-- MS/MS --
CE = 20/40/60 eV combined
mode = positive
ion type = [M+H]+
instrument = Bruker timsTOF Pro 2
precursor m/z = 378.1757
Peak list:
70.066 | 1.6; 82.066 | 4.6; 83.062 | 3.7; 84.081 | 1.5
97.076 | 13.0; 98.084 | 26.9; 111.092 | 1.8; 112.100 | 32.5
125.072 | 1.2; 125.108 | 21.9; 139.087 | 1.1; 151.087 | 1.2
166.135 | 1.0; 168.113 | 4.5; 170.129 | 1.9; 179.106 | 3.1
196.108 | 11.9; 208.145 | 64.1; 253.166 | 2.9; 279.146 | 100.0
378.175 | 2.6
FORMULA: C15H22F3N5O3
GROUPS: amide, tertiary amine, urea, piperazine, trifluoromethyl
SMILES: Cc1cc(CN2CCN(C(C)C(=O)NC(=O)NCC(F)(F)F)CC2)no1
